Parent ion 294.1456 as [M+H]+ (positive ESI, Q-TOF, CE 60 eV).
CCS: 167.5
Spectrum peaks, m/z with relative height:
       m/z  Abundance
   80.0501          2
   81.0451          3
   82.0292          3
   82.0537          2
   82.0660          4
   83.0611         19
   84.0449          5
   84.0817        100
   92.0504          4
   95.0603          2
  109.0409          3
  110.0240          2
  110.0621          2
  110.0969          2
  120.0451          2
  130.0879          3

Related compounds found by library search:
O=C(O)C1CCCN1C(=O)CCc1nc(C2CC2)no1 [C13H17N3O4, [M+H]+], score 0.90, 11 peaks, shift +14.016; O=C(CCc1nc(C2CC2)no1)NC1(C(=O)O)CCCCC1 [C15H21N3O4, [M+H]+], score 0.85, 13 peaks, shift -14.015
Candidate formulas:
C14H19N3O4 (+2.6 ppm), C17H18F3N (-2.8 ppm), C12H21F2N3OS (+3.4 ppm), C14H22ClF2NO (+8.6 ppm); 21 CHNOPSFCl formulas within 10 ppm
Empirical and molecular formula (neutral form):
C14H19N3O4
What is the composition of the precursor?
C14H20N3O4+
Major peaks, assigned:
84.0817 C5H10N+, 84.0449 C4H6NO+, 83.0611 C4H7N2+
From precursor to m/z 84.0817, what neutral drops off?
C9H10N2O4
Give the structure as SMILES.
N1(C(=O)CCc2nc(C3CC3)no2)CCCCC1C(=O)O
